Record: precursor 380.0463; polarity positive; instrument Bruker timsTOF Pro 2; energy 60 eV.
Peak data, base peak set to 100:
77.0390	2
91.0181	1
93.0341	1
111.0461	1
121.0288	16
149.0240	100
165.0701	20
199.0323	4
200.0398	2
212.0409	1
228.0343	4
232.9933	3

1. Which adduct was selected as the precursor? [M+H]+
2. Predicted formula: C18H15Cl2NO4
3. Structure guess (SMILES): O=C(c1cccc2c1OCO2)N1CCOC(c2ccc(Cl)c(Cl)c2)C1
4. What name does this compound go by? 4-(1,3-dioxaindane-4-carbonyl)-2-(3,4-dichlorophenyl)morpholine
